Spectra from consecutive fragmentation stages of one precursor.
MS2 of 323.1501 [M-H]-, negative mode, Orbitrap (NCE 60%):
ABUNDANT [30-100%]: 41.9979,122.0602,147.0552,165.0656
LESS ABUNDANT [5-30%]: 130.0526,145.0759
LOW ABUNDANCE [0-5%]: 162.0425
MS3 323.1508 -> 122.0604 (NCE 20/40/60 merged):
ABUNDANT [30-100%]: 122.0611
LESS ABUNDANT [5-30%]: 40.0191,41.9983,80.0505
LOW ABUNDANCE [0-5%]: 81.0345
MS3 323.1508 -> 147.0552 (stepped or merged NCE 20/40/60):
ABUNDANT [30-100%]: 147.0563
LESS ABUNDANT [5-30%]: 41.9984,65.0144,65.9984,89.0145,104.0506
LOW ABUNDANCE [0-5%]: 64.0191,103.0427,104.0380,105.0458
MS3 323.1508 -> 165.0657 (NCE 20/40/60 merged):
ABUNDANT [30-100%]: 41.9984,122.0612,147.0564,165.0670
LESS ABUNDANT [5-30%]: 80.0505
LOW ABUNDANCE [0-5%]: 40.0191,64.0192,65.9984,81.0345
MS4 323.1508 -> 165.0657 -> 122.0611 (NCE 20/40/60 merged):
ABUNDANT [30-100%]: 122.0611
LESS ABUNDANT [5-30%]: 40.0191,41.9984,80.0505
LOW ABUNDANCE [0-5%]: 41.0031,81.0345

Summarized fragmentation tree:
C18H19N4O2- -(C11H11N3O)-> C7H8NO-
C18H19N4O2- -(C10H12N2O)-> C8H7N2O-
C18H19N4O2- -(C10H10N2)-> C8H9N2O2- -(CHNO)-> C7H8NO-
1. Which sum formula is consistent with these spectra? C18H20N4O2
2. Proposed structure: Cc1cc(C)c(C(=O)NCCc2nc3ccccc3n2C)c(=O)[nH]1
